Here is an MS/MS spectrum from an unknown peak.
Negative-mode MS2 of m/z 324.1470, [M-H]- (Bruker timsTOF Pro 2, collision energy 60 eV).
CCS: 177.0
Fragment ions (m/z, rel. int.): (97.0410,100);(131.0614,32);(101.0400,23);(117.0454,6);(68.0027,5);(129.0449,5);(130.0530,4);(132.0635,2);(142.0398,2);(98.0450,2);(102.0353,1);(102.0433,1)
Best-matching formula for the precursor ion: C17H18N5O2-
What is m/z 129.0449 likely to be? C8H5N2-
Precursor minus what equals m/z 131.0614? C9H11N3O2
Top-ranked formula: C17H19N5O2
Structure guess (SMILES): CCc1nc(C2CCCN2C(=O)Cc2n[nH]c3ccccc23)no1
